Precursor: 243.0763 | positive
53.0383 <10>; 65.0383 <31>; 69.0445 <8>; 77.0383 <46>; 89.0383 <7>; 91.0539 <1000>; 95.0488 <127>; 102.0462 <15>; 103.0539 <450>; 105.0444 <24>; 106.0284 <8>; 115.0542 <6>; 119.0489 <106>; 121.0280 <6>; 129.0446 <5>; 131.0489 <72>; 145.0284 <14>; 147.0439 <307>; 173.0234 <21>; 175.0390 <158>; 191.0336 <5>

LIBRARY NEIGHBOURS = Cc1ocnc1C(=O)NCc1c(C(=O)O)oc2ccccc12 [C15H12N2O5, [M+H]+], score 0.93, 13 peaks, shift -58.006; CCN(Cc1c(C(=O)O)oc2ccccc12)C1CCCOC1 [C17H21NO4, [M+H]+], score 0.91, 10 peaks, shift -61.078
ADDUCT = [M+H]+
FORMULA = C13H10N2O3
PRECURSOR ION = C13H11N2O3+
SMILES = O=C(O)c1oc2ccccc2c1Cn1cccn1
INSTRUMENT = Orbitrap ID-X
COLLISION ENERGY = NCE 60
